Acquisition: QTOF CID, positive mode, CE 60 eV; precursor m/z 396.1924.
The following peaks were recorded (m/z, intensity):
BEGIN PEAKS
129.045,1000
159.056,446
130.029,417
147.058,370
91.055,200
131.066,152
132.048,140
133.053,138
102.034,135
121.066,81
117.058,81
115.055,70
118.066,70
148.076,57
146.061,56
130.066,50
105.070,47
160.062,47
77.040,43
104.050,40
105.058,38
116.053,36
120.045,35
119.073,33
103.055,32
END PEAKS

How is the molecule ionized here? [M+H]+
Looking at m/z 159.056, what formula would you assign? C9H7N2O+
Composition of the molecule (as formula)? C22H25N3O4
Structure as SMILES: COc1ccccc1C(CNC(=O)Cn1cnc2ccccc2c1=O)OC(C)C
